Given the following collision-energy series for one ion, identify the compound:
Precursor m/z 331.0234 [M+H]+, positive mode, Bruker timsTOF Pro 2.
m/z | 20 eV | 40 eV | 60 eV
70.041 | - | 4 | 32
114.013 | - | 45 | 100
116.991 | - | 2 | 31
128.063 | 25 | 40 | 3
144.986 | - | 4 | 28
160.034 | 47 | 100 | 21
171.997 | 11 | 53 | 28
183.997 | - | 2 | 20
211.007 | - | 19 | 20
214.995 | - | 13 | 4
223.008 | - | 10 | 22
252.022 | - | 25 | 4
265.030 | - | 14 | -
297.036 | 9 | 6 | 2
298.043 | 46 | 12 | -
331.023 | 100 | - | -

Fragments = 160.034 C5H7FN3S+, 70.041 C2H4N3+
Formula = C12H9ClF2N4OS
Name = 7-chloro-5-fluoro-2-({[1-(2-fluoroethyl)-1H-1,2,4-triazol-5-yl]methyl}sulfanyl)-1,3-benzoxazole
Smiles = FCCn1ncnc1CSc1nc2cc(F)cc(Cl)c2o1
